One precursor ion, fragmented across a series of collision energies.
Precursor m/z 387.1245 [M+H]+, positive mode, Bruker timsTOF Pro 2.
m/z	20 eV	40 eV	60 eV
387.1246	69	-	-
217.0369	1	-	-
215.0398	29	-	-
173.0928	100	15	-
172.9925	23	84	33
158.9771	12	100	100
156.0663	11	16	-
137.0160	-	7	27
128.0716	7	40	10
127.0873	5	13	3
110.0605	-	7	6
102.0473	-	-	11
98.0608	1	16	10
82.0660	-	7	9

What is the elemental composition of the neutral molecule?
C18H24Cl2N2O3
Can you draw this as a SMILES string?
c1(Cl)cc(C(CC)(CC)NC(=O)C2CCC(C(=O)O)NC2)ccc1Cl
